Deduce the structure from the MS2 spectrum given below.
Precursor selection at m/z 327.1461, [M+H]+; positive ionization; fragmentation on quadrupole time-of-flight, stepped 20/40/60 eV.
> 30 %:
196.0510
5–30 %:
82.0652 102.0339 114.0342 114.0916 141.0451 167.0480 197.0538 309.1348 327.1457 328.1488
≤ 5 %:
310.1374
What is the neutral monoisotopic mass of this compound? 326.1379
Molecular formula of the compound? C17H18N4O3
Give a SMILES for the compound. O=C(c1ccn(-c2cccc(C#N)c2)n1)N1CC(OC)CC1CO
